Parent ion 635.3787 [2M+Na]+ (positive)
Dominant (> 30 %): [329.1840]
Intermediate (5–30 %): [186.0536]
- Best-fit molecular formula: C17H26N2O3
- What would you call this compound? 6-ethyl-3-[3-(hydroxymethyl)-3-propylpyrrolidine-1-carbonyl]-5-methylpyridin-2-ol
- Proposed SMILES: CCCC1(CO)CCN(C(=O)c2cc(C)c(CC)nc2O)C1
- Instrument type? Bruker timsTOF Pro 2
- Which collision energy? 40 eV
- CCS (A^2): 263.5
